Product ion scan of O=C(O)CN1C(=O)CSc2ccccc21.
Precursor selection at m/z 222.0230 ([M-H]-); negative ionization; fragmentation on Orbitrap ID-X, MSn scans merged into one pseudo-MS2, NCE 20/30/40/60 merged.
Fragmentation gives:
57.975 | 0.58
116.050 | 0.20
134.007 | 0.83
136.022 | 1.00
144.045 | 0.49
148.022 | 0.35
150.038 | 0.56
178.033 | 0.14
